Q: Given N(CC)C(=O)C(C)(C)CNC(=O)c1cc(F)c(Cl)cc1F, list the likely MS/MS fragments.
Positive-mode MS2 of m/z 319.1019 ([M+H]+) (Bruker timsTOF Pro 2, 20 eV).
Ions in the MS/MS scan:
(174.9761;11)
(246.0497;89)
(274.0446;100)
(319.1028;4)
CCS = 172.0
